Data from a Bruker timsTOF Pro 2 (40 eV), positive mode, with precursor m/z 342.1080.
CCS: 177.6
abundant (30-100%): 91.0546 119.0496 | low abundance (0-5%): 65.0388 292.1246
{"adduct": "[M+H]+", "formula": "C18H16FN3OS", "precursor_ion": "C18H17FN3OS+", "fragments": "119.0496 C8H7O+; 91.0546 C7H7+", "groups": "amide, benzene ring, imidazole, aryl fluoride", "smiles": "Cc1ccccc1C(=O)Nc1cc(F)ccc1Sc1nccn1C"}
